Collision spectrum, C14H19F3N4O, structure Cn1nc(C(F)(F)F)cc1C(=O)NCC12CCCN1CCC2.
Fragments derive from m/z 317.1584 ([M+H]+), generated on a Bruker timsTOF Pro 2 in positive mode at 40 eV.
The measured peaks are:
317.159:34 177.028:4 124.113:100 110.097:12 96.081:12
CCS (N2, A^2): 173.2
